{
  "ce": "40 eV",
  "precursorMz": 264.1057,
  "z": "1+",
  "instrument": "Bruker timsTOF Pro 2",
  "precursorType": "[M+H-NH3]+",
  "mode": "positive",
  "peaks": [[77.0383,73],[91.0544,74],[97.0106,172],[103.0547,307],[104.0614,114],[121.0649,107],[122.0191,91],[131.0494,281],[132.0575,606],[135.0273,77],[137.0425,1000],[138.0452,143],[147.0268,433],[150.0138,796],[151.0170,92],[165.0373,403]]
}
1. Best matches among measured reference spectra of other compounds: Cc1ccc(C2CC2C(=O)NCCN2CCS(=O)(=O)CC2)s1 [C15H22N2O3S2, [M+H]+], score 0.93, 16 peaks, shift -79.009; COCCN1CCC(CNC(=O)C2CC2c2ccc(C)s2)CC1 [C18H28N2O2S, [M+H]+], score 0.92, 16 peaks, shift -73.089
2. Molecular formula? C14H20N2O2S
3. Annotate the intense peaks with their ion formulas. 165.0373 C9H9OS+; 150.0138 C8H6OS+; 147.0268 C9H7S+; 137.0425 C8H9S+; 97.0106 C5H5S+
4. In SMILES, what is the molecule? C1(c2ccc(C)s2)CC1C(=O)NCC(C)(C)C(N)=O
